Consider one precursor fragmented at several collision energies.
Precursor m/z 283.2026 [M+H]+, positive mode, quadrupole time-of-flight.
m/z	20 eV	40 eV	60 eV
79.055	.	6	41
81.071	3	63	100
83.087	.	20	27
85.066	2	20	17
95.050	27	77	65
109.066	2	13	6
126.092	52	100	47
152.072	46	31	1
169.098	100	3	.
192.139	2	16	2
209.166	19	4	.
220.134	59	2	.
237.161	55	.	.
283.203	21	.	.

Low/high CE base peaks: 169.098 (C8H13N2O2+) / 81.071 (C6H9+).
Q: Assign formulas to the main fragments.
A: 237.161 C13H21N2O2+; 220.134 C13H18NO2+; 209.166 C12H21N2O+; 192.139 C12H18NO+; 169.098 C8H13N2O2+; 152.072 C8H10NO2+; 126.092 C7H12NO+; 109.066 C7H9O+
Q: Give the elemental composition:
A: C15H26N2O3
Q: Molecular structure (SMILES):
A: CCOC1(C(=O)NC2CCCC(C(N)=O)C2)CCCC1
